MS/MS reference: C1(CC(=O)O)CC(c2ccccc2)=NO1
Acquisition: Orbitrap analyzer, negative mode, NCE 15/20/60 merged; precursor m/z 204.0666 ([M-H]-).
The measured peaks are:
      m/z      相対強度
  41.0029         3
  66.0345         9
 160.0767       100
 204.0665         3
